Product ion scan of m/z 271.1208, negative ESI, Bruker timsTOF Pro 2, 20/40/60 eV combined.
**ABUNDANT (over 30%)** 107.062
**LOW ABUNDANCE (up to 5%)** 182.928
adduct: [M-H]-
candidate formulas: C14H16N4O2 (+2.8 ppm), C12H21N2O3P (-3.3 ppm), C9H17ClN8 (+5.9 ppm), C13H20O6 (+7.7 ppm), C11H20N4O2S (-9.6 ppm); 19 CHNOPSFCl formulas within 10 ppm
formula: C14H16N4O2
precursor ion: C14H15N4O2-
smiles: COc1ncccc1CNC(=O)Nc1ccncc1C
